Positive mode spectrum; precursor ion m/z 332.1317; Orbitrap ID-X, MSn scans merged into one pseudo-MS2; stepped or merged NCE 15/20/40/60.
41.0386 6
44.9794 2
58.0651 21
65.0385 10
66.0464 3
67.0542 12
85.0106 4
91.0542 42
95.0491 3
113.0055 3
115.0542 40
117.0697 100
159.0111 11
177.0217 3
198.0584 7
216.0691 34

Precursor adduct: [M+H]+
Possible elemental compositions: C18H21NO3S (+0.6 ppm), C8H19F2N7O3S (+1.8 ppm), C13H28Cl2NO2P (+2.9 ppm), C12H24Cl2FN3O2 (+4.4 ppm); 28 CHNOPSFCl formulas within 5 ppm
Molecular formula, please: C18H21NO3S
Product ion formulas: 216.0691 C9H14NO3S+, 117.0697 C9H9+, 115.0542 C9H7+, 91.0542 C7H7+, 58.0651 C3H8N+
Any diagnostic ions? 91.0542 = benzyl/tropylium
Predicted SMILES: C1C(CC(=O)N(CC=C)C2CCc3ccccc32)C=CS1(=O)=O
